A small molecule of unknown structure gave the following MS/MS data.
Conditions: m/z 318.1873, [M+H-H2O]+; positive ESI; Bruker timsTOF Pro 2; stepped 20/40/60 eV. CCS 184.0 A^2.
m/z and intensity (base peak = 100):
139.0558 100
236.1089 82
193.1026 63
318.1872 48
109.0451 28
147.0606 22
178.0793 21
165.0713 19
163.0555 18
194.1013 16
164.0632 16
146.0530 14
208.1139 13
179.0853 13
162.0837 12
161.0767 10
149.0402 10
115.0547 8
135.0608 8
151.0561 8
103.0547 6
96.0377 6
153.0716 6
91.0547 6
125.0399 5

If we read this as [M+H-H2O]+, the neutral should be 318.1873 + 17.0033 = 335.1906 Da.
Neutral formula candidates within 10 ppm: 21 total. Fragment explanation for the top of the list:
C19H26FNO3 +2.7 ppm, 94%
C14H27ClFN5O +5.3 ppm, 71%
C13H27FN5O2P +5.8 ppm, 85%
C12H23F2N7O2 +7.3 ppm, 67%
Looks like C19H26FNO3 is the answer: fragments fit, +2.7 ppm, RDBE 7.
Annotated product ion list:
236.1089 C13H15FNO2+, loss of C6H10
193.1026 C12H14FO+, loss of C7H11NO
178.0793 C11H11FO+, loss of C8H14NO
165.0713 C10H10FO+, loss of C9H15NO
147.0606 C10H8F+, loss of C9H17NO2
139.0558 C8H8FO+, loss of C11H17NO
109.0451 C7H6F+, loss of C12H19NO2; fluorobenzyl
Substructure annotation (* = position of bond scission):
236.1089 *C(=O)N1CCC(c2cccc(OC)c2F)CC1
193.1026 *CCC(CC*)c1cccc(OC)c1F
139.0558 *C(*)c1cccc(OC)c1F
Result: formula C19H26FNO3, SMILES COc1cccc(C2CCN(C(=O)CC(C)(O)C3CC3)CC2)c1F
